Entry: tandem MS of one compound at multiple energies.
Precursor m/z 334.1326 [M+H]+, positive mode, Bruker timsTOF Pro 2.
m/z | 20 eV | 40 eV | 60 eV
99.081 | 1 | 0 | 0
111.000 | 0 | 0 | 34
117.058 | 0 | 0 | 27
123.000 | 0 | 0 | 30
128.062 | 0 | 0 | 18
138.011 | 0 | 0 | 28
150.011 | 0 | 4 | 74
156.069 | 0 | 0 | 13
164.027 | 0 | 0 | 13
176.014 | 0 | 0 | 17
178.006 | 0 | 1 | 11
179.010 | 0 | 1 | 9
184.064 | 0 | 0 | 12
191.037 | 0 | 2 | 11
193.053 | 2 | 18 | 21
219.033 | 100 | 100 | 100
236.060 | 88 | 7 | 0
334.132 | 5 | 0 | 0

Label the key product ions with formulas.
236.060 C11H11ClN3O+, 219.033 C11H8ClN2O+, 193.053 C10H10ClN2+, 191.037 C10H8ClN2+, 156.069 C10H8N2+, 111.000 C6H4Cl+
What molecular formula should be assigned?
C17H20ClN3O2
Tentative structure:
Cc1nn(-c2ccc(Cl)cc2)cc1C(=O)NC1(C)CCOCC1
